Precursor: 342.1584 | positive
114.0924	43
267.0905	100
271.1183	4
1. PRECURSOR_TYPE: [M+H]+
2. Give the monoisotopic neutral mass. 341.1506
3. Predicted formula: C16H24ClN3O3
4. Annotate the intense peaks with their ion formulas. 267.0905 C13H16ClN2O2+; 114.0924 C6H12NO+
5. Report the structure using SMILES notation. O=C(NCCCO)c1ccc(NCCN2CCOCC2)c(Cl)c1
6. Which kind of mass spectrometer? Bruker timsTOF Pro 2
7. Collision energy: 20 eV
8. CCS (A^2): 261.4
